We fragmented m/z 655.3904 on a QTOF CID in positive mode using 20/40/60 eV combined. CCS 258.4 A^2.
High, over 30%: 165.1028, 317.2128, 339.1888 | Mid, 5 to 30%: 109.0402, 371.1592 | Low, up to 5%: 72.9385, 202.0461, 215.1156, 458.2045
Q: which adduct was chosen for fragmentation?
[2M+Na]+
Neutral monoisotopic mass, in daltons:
316.2012
Formula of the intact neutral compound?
C16H24N6O
What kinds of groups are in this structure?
amide; pyrrolidine; pyrazole
Resolved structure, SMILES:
CCCCn1cc(C(=O)N2CCCC2c2n[nH]c(C)n2)c(C)n1
Name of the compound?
3-[(2S)-1-(1-butyl-3-methyl-1H-pyrazole-4-carbonyl)pyrrolidin-2-yl]-5-methyl-1H-1,2,4-triazole
